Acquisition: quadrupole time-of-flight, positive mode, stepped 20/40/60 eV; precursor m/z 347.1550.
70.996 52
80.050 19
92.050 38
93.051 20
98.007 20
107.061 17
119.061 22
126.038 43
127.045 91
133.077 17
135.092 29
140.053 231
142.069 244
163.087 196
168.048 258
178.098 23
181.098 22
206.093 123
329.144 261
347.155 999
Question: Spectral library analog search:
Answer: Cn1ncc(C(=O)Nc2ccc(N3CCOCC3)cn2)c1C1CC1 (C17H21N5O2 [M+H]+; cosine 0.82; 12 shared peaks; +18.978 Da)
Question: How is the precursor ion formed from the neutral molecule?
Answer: [M+H]+
Question: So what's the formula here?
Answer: C17H22N4O2S
Question: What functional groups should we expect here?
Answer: amide; pyridine; morpholine; thiazole
Question: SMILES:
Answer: Cc1nc(C(C)C)sc1C(=O)Nc1ccc(N2CCOCC2)cn1
